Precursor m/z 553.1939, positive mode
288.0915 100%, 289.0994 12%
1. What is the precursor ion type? [2M+Na]+
2. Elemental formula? C13H13F2N3O
3. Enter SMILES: O=C(c1ccc2[nH]c(C(F)F)nc2c1)N1CCCC1
4. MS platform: Bruker timsTOF Pro 2
5. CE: 40 eV
6. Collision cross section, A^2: 228.4
